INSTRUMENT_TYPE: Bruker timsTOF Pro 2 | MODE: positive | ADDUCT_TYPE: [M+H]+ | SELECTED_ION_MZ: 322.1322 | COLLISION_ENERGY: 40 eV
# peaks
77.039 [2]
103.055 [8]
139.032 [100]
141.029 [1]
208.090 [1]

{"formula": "C16H20ClN3O2", "smiles": "Cc1cccc(Cl)c1CN1CC(O)C(Oc2cnn(C)c2)C1"}
